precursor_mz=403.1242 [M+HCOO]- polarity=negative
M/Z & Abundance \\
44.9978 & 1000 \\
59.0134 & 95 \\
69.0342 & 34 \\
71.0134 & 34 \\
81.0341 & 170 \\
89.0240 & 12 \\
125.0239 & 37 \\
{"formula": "C16H22O9", "diagnostic_ions": "59.0134 = acetate or sugar cross-ring ion", "class": "Carbohydrates and carbohydrate conjugates", "smiles": "C=CC1C(OC2OC(CO)C(O)C(O)C2O)OC=C2C(=O)OCCC21", "name": "Sweroside", "reported_from": "Swertia japonica, Lonicera japonica, Gentiana lutea, Swertia punicea and 72 more", "instrument": "Orbitrap ID-X", "collision_energy": "NCE 60%"}
